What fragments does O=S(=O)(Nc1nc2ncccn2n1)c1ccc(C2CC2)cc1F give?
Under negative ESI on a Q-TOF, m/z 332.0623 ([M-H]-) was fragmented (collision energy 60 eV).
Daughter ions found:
strong (>30%): 115.0556 135.0624
medium (5-30%): 92.0256
weak (<5%): 105.0333 133.0452 134.0464 175.0656
